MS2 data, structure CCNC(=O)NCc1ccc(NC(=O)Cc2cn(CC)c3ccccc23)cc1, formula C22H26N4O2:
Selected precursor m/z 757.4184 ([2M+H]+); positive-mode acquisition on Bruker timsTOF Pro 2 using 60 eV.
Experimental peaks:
106.066:358[C7H8N+] 158.097:999[C11H12N+] 184.076:26[C12H10NO+] 263.155:20[C18H19N2+] 279.150:222[C18H19N2O+] 291.150:428[C19H19N2O+] 334.155:23[C20H20N3O2+]
